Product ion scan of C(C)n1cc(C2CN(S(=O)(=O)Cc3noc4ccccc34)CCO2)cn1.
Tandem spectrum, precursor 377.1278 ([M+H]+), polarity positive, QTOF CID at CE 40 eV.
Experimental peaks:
{"mzs": [107.061, 109.077, 121.077, 123.093, 132.045, 139.088, 150.104, 181.122], "intensities": [3, 6, 4, 4, 12, 2, 100, 53], "annotation": ["C6H7N2+", "C6H9N2+", "C7H9N2+", "C7H11N2+", "C8H6NO+", "C7H11N2O+", "C8H12N3+", ""]}
Collision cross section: 187.1
